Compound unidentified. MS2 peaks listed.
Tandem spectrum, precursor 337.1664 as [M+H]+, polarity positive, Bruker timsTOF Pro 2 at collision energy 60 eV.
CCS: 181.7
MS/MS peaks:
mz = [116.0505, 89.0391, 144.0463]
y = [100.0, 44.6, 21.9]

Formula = C19H20N4O2
Smiles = Cc1noc(C23CCCC2CN(C(=O)c2ccc(C#N)cc2C)C3)n1
Name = 4-[(3aR,6aR)-3a-(3-methyl-1,2,4-oxadiazol-5-yl)-octahydrocyclopenta[c]pyrrole-2-carbonyl]-3-methylbenzonitrile
